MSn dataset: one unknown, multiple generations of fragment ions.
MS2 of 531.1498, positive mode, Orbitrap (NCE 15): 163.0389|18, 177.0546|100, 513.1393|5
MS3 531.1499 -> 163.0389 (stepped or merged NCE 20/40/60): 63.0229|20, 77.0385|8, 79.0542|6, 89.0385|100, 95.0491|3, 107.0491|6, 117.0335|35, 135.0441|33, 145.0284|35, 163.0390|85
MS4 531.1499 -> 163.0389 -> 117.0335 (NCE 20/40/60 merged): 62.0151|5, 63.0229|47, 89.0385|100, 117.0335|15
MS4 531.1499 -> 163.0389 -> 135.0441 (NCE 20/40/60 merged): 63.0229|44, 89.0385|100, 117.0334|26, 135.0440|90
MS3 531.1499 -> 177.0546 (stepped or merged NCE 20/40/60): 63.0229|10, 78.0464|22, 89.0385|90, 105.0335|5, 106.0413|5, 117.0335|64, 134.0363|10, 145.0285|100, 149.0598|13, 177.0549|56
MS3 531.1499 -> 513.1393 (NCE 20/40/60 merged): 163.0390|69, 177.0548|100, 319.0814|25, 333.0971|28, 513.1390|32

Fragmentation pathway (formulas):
C26H27O12+ -(C17H20O9)-> C9H7O3+ -(CH2O2)-> C8H5O+
C26H27O12+ -(C17H20O9)-> C9H7O3+ -(CO)-> C8H7O2+
C26H27O12+ -(C16H18O9)-> C10H9O3+
C26H27O12+ -(H2O)-> C26H25O11+
{"adduct": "[M+H]+", "formula": "C26H26O12", "class": "Alcohols and polyols", "smiles": "COc1ccc(C=CC(=O)OC2C(O)CC(O)(C(=O)O)CC2OC(=O)C=Cc2ccc(O)c(O)c2)cc1O"}
